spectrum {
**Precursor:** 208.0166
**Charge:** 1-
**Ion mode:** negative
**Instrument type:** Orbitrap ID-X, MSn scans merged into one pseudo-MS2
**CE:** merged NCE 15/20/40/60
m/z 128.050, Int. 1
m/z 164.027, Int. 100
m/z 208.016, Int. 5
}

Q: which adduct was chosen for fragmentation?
[M-H]-
Formula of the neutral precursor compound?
C10H8ClNO2
SMILES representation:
Cn1c(C(=O)O)c(Cl)c2ccccc21
